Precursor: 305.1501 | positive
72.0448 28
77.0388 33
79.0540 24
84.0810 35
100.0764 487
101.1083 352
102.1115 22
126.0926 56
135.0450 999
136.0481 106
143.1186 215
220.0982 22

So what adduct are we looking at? [M+H]+
Which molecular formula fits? C16H20N2O4
What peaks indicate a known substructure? 135.0450 = methylenedioxybenzyl or methoxybenzoyl, 77.0388 = phenyl
How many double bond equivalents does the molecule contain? 8
Groups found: amide, benzene ring
Can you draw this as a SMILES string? CC(=O)N1CCCN(C(=O)Cc2ccc3c(c2)OCO3)CC1
Instrument: Bruker timsTOF Pro 2
Collision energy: 40 eV
CCS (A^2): 166.9
